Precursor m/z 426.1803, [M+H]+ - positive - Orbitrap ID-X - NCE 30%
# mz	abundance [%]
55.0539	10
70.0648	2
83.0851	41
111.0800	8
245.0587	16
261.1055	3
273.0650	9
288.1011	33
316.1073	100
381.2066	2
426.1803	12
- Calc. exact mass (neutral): 425.1731
- Formula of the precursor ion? C21H25ClN7O+
- What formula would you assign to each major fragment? 316.1073 C14H15ClN7+, 83.0851 C6H11+, 55.0539 C4H7+
- Formula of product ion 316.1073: C14H15ClN7+
- What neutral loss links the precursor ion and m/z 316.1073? C7H10O
- Predicted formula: C21H24ClN7O
- How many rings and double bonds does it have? 13
- functional_groups: amide, aniline nitrogen, benzene ring, piperazine, pyrimidine, aryl chloride
- Assigned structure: O=C(CC1CCCC1)N1CCN(c2ncnc3c2nnn3-c2ccc(Cl)cc2)CC1
